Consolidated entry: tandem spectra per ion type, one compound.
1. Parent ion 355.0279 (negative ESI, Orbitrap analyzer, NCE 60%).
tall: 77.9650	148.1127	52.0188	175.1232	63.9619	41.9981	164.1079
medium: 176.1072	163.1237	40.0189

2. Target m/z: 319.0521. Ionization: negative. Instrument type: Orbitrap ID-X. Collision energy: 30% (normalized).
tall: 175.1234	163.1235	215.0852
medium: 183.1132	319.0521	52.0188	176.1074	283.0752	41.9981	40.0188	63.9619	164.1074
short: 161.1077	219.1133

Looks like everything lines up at 320.0585 from 355.0279 as [M+Cl]-, 320.0594 from 319.0521 as [M-H]- neutral.
Formula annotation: C12H17ClN2O4S. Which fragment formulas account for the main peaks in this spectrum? from the [M+Cl]- precursor, 176.1072 C11H14NO-, 77.9650 NO2S-, 63.9619 O2S-, 52.0188 C3H2N-, 41.9981 CNO-. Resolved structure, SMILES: Clc1oc(S(N)(=O)=O)cc1C(=O)N1CCCC(CC)C1.
